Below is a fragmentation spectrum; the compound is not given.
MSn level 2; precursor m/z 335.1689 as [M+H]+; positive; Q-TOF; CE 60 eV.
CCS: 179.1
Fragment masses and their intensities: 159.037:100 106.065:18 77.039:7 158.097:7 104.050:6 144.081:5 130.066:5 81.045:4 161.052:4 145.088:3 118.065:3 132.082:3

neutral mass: 334.1605
precursor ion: C17H21F2N4O+
fragments: 161.052 C6H7F2N2O+; 159.037 C6H5F2N2O+; 144.081 C10H10N+; 130.066 C9H8N+; 118.065 C8H8N+; 106.065 C7H8N+; 81.045 C4H5N2+; 77.039 C6H5+
diagnostic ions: 77.039 = phenyl
formula: C17H20F2N4O
rdbe: 9
groups: amide, aniline nitrogen, benzene ring, pyrrolidine, pyrazole
smiles: Cn1nc(C(=O)NCC2CCN(c3ccccc3)C2)cc1C(F)F
name: 5-(difluoromethyl)-1-methyl-N-[(1-phenylpyrrolidin-3-yl)methyl]-1H-pyrazole-3-carboxamide
